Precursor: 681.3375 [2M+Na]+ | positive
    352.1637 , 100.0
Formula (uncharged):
C18H23N3O3
What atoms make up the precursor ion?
C36H46N6NaO6+
Top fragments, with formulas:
352.1637 C18H23N3NaO3+
MS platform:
Bruker timsTOF Pro 2
Which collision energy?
60 eV
Collision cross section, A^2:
263.7
